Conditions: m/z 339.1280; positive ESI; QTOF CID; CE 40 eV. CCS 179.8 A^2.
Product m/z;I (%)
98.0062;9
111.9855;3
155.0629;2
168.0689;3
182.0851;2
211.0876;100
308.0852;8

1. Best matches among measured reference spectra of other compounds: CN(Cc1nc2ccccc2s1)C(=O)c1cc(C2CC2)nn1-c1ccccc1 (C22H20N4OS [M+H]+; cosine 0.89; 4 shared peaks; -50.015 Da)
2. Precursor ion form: [M+H]+
3. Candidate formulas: C18H18N4OS (+1.7 ppm), C10H22F4N4S2 (-4.4 ppm), C9H17F2N8O2P (+8.0 ppm), C18H23FOS2 (+9.7 ppm); 70 CHNOPSFCl formulas within 10 ppm
4. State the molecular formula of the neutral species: C18H18N4OS
5. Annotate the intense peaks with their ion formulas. 308.0852 C17H14N3OS+; 211.0876 C13H11N2O+; 98.0062 C4H4NS+
6. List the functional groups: amide; benzene ring; pyrazole; thiazole
7. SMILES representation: CN(Cc1cscn1)C(=O)c1cc(C2CC2)nn1-c1ccccc1
